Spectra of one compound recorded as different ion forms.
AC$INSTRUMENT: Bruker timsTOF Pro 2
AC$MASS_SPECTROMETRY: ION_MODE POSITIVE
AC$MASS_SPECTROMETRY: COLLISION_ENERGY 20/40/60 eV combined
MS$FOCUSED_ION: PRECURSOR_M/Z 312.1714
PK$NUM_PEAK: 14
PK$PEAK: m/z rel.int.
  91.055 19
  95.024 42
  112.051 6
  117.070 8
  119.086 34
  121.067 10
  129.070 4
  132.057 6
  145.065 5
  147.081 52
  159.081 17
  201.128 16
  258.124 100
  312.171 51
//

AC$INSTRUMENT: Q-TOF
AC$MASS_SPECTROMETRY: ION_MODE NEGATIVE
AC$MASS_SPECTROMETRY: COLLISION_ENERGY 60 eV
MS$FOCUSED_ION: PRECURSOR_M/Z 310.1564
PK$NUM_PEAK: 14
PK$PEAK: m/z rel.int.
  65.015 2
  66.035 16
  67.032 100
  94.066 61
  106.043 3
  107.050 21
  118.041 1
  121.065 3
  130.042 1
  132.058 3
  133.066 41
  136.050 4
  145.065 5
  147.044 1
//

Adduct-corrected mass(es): 311.1641 from 312.1714 as [M+H]+; 311.1637 from 310.1564 as [M-H]-.
1. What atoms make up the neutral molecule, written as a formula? C18H21N3O2
2. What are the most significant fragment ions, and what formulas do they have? from the [M-H]- precursor, 145.065 C10H9O-, 133.066 C9H9O-, 107.050 C7H7O-, 67.032 C3H3N2-, 66.035 C4H4N-
3. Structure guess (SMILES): Cc1cccc2c1OCC(NC(=O)c1ccnn1C1CCC1)C2
